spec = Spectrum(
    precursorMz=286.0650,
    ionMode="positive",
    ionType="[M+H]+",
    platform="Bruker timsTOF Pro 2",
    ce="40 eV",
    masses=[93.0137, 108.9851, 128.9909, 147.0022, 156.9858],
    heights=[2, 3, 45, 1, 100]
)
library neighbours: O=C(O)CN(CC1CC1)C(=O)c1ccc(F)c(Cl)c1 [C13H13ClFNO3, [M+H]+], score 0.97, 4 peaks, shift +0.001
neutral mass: 285.0568
formula: C13H13ClFNO3
fragments: 156.9858 C7H3ClFO+; 128.9909 C6H3ClF+
groups: carboxylic acid, amide, benzene ring, aryl fluoride, aryl chloride
smiles: c1(Cl)ccc(C(=O)N(CC(=O)O)CC2CC2)cc1F
